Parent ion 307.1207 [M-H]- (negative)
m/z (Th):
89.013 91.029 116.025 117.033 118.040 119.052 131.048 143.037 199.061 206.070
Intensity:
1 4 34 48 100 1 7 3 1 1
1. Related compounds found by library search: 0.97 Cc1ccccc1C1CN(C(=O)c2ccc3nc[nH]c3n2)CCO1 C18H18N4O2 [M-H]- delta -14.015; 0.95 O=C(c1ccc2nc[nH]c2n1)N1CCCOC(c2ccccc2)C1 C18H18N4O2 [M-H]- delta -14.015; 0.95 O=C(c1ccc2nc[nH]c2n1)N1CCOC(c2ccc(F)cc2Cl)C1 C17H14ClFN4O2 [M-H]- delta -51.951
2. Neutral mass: 308.1273
3. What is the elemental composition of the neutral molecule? C17H16N4O2
4. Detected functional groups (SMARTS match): amide, benzene ring, pyridine, morpholine, imidazole
5. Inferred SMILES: O=C(c1ccc2nc[nH]c2n1)N1CCOC(c2ccccc2)C1
6. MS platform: Bruker timsTOF Pro 2
7. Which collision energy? 60 eV
8. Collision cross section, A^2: 172.3
